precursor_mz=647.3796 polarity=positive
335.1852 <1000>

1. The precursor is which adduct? [2M+Na]+
2. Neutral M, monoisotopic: 312.1950
3. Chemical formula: C18H24N4O
4. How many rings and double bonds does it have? 9
5. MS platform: Bruker timsTOF Pro 2
6. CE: 20 eV
7. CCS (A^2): 265.6
